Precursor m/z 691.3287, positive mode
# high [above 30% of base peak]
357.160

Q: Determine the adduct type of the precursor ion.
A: [2M+Na]+
Q: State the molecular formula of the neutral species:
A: C18H23FN2O3
Q: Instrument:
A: Bruker timsTOF Pro 2
Q: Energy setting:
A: 60 eV
Q: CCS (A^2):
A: 244.9
